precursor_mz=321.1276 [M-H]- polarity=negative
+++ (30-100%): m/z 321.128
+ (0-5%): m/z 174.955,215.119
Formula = C16H22N2O3S
Smiles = CC(C)S(=O)(=O)Nc1ccc2c(c1)CN(C(=O)C1CC1)CC2
Instrument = Orbitrap ID-X
Collision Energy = NCE 20
